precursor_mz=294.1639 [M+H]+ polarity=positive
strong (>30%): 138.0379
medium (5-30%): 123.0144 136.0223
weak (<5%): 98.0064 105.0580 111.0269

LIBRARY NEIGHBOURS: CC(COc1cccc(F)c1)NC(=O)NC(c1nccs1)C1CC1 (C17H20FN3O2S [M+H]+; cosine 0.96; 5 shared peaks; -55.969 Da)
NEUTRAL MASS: 293.1562
FORMULA: C15H23N3OS
NAME: 1-cycloheptyl-3-[cyclopropyl(1,3-thiazol-2-yl)methyl]urea
SMILES: C1CCCCCC1NC(=O)NC(c1nccs1)C1CC1
INSTRUMENT: Bruker timsTOF Pro 2
COLLISION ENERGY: 40 eV
CCS: 172.4
